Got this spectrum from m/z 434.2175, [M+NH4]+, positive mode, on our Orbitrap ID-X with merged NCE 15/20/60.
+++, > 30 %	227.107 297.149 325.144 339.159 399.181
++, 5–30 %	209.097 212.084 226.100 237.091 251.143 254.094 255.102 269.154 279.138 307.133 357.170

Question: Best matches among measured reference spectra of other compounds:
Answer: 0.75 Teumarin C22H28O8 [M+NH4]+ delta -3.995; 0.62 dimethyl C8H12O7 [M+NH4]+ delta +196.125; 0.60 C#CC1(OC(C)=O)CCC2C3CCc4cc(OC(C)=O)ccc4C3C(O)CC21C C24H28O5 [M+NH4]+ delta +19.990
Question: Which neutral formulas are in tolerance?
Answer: C23H28O7 (+0.4 ppm), C21H30F2O4S (+0.9 ppm), C21H34Cl2N2S (+4.1 ppm); 67 CHNOPSFCl formulas within 5 ppm
Question: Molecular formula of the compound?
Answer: C23H28O7
Question: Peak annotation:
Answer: 399.181 C23H27O6+, 357.170 C21H25O5+, 339.159 C21H23O4+, 325.144 C20H21O4+, 297.149 C19H21O3+, 279.138 C19H19O2+, 227.107 C15H15O2+, 209.097 C15H13O+
Question: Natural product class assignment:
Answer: Terpenoids > Diterpenoids > Abeoabietane diterpenoids
Question: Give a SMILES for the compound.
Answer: COC(=O)C1(C)C(=O)C=CC2(C)c3c(O)cc(C(C)C)cc3C(O)C(OC(C)=O)C12
Question: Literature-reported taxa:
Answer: Leonurus sibiricus, Chaiturus marrubiastrum
